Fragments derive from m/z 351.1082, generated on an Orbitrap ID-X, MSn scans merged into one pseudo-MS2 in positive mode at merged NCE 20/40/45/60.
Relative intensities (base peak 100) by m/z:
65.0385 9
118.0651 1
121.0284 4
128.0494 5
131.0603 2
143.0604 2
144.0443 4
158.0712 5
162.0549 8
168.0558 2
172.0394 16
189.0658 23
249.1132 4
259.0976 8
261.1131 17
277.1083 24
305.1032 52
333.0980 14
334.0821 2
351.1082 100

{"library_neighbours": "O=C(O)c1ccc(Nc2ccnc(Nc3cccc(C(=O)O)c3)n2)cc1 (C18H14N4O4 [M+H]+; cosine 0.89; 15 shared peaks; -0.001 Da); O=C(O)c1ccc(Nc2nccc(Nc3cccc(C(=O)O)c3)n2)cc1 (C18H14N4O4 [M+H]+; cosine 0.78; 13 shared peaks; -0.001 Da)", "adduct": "[M+H]+", "formula": "C18H14N4O4", "fragments": "333.0980 C18H13N4O3+; 305.1032 C17H13N4O2+; 277.1083 C16H13N4O+; 261.1131 C16H13N4+; 259.0976 C16H11N4+; 121.0284 C7H5O2+", "groups": "carboxylic acid; aniline nitrogen; benzene ring; pyrimidine", "smiles": "O=C(O)c1cccc(Nc2ccnc(Nc3cccc(C(=O)O)c3)n2)c1"}
